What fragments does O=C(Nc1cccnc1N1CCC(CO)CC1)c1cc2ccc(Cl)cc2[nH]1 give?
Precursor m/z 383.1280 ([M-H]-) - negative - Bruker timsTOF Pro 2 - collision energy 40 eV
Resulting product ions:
Product m/z & RelativeIntensity & Ion \\
114.0347 & 2 & C8H4N- \\
149.0041 & 7 & C8H4ClN- \\
150.0116 & 100 & C8H5ClN- \\
194.0011 & 18 &  \\
383.1289 & 12 & C20H20ClN4O2- \\
CCS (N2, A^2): 193.9
